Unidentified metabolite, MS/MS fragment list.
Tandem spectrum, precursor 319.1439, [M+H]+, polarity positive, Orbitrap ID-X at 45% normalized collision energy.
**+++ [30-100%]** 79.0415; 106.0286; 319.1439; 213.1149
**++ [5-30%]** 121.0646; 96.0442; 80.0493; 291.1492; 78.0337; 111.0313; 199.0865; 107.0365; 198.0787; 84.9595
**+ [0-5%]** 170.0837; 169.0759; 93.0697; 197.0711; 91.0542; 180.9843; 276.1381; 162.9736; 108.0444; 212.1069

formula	C20H18N2O2
smiles	Cc1ccc(Oc2ccc(NC(=O)c3ccncc3)cc2)cc1C
